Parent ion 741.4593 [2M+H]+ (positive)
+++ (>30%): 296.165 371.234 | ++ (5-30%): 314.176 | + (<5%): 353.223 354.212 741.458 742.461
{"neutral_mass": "370.2256", "formula": "C22H30N2O3", "smiles": "CC(O)CNC(=O)c1ccc(CNC(=O)C23CC4CC(CC(C4)C2)C3)cc1", "instrument": "Bruker timsTOF Pro 2", "collision_energy": "20/40/60 eV combined", "ccs": "271.4"}
